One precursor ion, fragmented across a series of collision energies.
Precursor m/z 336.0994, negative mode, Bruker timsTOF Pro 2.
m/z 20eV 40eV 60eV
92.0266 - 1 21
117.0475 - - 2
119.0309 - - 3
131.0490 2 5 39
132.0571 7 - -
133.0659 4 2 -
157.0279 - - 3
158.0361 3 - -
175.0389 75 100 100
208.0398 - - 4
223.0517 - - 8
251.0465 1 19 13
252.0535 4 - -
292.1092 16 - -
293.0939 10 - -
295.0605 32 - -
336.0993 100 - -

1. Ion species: [M-H]-
2. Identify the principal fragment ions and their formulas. 295.0605 C15H9N3O4-; 292.1092 C17H14N3O2-; 131.0490 C9H7O-
3. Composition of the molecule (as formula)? C18H15N3O4
4. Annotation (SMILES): C=CCOc1ccc(C(=O)Nc2ccc(-c3noc(=O)[nH]3)cc2)cc1
